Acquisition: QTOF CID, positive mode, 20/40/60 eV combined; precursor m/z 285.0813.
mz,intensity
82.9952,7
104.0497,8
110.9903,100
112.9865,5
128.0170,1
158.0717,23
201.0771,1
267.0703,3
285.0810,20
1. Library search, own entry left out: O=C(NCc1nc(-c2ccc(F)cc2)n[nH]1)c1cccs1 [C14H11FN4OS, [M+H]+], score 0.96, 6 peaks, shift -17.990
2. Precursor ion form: [M+H]+
3. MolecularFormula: C14H12N4OS
4. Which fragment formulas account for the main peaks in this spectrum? 267.0703 C14H11N4S+; 158.0717 C9H8N3+; 110.9903 C5H3OS+; 82.9952 C4H3S+
5. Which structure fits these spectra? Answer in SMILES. c1(CNC(=O)c2cccs2)nc(-c2ccccc2)n[nH]1
